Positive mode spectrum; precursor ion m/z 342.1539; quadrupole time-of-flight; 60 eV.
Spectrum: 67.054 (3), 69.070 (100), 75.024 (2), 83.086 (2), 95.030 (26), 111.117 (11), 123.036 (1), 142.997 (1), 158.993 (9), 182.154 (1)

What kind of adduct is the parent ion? [M+H]+
What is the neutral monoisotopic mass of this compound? 341.1461
Assign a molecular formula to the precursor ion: C17H25FNO3S+
Main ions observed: 111.117 C8H15+; 95.030 C6H4F+; 69.070 C5H9+
Assign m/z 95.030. C6H4F+
For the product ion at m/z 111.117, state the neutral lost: C9H10FNO3S
What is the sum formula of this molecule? C17H24FNO3S
RDB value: 6
What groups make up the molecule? amide, sulfone, benzene ring, aryl fluoride
SMILES: CC1(C)CCC(C(=O)NCCS(=O)(=O)c2ccc(F)cc2)CC1
